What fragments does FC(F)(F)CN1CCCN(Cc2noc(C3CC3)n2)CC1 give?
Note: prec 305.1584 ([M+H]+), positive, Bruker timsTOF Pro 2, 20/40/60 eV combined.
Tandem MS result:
195.111 100, 110.021 24, 305.159 20, 152.068 15, 83.010 9, 82.065 7, 84.081 7, 164.068 6, 126.053 6, 150.053 4, 70.065 3, 138.053 3, 140.068 3, 96.081 3, 112.037 3, 167.079 3, 180.087 2
Collision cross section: 164.3
